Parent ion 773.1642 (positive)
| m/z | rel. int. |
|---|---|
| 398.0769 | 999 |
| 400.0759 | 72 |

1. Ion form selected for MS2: [2M+Na]+
2. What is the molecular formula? C15H16F3N3O3S
3. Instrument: Bruker timsTOF Pro 2
4. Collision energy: 20 eV
5. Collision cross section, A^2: 247.4
